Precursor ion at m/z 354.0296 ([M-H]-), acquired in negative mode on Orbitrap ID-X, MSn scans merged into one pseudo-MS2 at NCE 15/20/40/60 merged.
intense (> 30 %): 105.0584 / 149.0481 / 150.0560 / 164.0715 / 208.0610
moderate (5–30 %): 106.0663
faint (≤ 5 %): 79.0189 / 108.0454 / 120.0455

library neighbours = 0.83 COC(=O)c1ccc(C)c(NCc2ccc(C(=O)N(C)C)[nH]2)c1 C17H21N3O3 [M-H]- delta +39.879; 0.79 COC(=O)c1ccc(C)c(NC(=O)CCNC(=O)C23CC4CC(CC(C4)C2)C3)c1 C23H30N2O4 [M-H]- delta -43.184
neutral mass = 355.0378
candidate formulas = C12H15F2NO5S2 (+2.6 ppm), C16H15Cl2NO4 (-2.6 ppm), C8H20ClFN3O3PS2 (+3.5 ppm); 63 CHNOPSFCl formulas within 5 ppm
formula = C16H15Cl2NO4
groups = carboxylic acid, ester, methoxy, benzene ring, aryl chloride
smiles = COC(=O)C1=C(C)NC(C)=C(C(=O)O)C1c1cccc(Cl)c1Cl
